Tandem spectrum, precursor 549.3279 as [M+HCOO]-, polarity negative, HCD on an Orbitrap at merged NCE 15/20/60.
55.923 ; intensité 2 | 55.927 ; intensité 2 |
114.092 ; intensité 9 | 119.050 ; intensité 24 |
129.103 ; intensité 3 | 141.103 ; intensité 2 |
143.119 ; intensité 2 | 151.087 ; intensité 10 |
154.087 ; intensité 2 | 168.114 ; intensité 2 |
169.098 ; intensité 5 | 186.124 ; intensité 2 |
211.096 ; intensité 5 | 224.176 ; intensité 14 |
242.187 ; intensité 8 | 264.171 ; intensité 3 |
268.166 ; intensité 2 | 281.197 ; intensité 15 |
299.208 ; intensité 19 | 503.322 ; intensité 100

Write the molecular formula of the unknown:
C27H44N4O5
Major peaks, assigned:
503.322 C27H43N4O5-; 299.208 C14H27N4O3-; 224.176 C12H22N3O-; 151.087 C8H11N2O-; 119.050 C8H7O-
Annotated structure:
CCC(C)C(NC(=O)C(Cc1ccc(O)cc1)NC(=O)CCCCC)C(=O)NCCCCCC(N)=O
What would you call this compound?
dihexa
